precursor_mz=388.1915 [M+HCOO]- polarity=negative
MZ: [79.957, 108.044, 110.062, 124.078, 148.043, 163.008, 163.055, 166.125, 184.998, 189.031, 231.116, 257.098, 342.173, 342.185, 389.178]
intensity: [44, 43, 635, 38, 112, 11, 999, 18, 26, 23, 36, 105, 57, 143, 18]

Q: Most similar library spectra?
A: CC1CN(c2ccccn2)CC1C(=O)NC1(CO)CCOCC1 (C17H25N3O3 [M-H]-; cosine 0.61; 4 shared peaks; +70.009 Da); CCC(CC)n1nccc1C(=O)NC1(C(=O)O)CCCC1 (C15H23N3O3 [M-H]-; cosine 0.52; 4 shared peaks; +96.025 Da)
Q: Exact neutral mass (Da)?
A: 343.1930
Q: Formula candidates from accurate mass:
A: C16H29N3O3S (+1.0 ppm), C12H28F2N5O2P (-4.6 ppm), C12H31ClN5O2P (+8.5 ppm); 35 CHNOPSFCl formulas within 10 ppm
Q: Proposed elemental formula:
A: C16H29N3O3S
Q: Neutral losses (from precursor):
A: CH2O2 (formic acid from the adduct) to 342.185
Q: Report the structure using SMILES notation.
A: C=CCC(C)NC(=O)C1CCN(S(=O)(=O)N2CCCCC2)CC1
Q: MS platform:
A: Bruker timsTOF Pro 2
Q: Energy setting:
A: 40 eV
Q: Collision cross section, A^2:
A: 192.5
